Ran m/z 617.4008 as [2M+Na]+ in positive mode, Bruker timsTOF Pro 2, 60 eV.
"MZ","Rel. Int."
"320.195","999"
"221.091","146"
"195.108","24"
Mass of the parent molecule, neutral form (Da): 297.2052. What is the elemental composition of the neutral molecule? C15H27N3O3. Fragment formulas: 320.195 C15H27N3NaO3+, 221.091 C9H14N2NaO3+. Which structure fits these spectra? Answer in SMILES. CC1(C)CN(C(=O)CNC(=O)NC2CCCCC2)CCO1.
